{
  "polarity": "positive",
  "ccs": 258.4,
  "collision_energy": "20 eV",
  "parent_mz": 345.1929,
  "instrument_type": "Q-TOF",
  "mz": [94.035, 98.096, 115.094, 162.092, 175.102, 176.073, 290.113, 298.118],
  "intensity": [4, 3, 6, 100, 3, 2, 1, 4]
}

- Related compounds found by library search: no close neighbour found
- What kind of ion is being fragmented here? [M+H]+
- Possible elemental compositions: C15H25FN4O4 (-1.0 ppm), C18H24N4O3 (+2.3 ppm), C12H25N8O2P (+5.3 ppm); 41 CHNOPSFCl formulas within 10 ppm
- Identify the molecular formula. C18H24N4O3
- For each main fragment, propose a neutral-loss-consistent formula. 298.118 C16H16N3O3+, 162.092 C10H12NO+
- Unsaturation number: 9
- Deduced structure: Cc1noc(C2C(C)OCCN2C(=O)c2cccn2C2CCCC2)n1
